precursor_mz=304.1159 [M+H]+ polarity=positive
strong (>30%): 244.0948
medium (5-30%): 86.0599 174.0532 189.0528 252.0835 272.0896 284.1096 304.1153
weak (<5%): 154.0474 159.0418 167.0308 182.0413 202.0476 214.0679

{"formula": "C14H16F3NO3", "fragments": "284.1096 C14H16F2NO3+, 272.0896 C13H13F3NO2+, 252.0835 C13H12F2NO2+, 244.0948 C12H13F3NO+, 189.0528 C9H8F3O+, 174.0532 C8H7F3N+, 159.0418 C8H6F3+, 86.0599 C4H8NO+", "smiles": "COC(C(=O)NC1CC(O)C1)c1ccccc1C(F)(F)F", "instrument": "Bruker timsTOF Pro 2", "collision_energy": "20 eV", "ccs": "161.6"}
